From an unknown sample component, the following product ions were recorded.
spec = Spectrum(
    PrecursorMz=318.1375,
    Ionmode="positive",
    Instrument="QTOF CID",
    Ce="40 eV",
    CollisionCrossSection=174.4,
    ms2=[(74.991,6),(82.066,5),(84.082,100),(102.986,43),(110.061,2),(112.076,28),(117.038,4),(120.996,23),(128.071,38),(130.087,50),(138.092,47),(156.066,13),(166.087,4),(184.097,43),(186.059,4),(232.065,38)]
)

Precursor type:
[M+H]+
Assigned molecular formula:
C14H23NO5S
Contained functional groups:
carboxylic acid, amide, pyrrolidine
Enter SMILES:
CC1(C(=O)O)CCN(C(=O)CCS(=O)(=O)C2CCCC2)C1
